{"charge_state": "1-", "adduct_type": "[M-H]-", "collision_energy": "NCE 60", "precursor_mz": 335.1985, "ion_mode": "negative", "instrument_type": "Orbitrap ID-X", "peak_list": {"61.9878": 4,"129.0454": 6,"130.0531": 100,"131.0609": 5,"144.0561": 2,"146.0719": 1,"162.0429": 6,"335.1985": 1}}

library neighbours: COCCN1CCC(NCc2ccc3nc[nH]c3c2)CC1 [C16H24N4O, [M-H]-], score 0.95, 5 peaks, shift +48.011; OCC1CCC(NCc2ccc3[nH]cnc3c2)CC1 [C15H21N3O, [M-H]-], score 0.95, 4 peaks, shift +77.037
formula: C19H24N6
precursor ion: C19H23N6-
smiles: CCc1cc(N2CCC(NCc3ccc4nc[nH]c4c3)CC2)ncn1
